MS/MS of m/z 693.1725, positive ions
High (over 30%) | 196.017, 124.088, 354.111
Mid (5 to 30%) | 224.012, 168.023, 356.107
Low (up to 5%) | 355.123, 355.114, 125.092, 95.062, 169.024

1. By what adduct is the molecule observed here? [2M+H]+
2. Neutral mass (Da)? 346.0833
3. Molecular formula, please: C16H15ClN4O3
4. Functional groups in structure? amide; lactam; benzene ring; pyrazole; aryl chloride
5. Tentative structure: O=C(CN1C(=O)COc2ccc(Cl)cc21)N1CCc2cn[nH]c2C1
6. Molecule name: 6-chloro-4-(2-oxo-2-{1H,4H,5H,6H,7H-pyrazolo[3,4-c]pyridin-6-yl}ethyl)-3,4-dihydro-2H-1,4-benzoxazin-3-one
7. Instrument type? Bruker timsTOF Pro 2
8. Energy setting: 60 eV
9. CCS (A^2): 253.6
